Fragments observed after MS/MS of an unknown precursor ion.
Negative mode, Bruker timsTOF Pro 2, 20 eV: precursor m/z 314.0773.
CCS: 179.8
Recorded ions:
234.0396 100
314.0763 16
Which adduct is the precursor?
[M-H]-
Predicted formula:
C16H14FN3OS
Please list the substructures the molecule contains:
amide; benzene ring; thiophene; imidazole; aryl fluoride
Connectivity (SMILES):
Cc1sc(C(=O)NCc2ncc[nH]2)cc1-c1ccc(F)cc1
Name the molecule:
4-(4-fluorophenyl)-N-[(1H-imidazol-2-yl)methyl]-5-methylthiophene-2-carboxamide
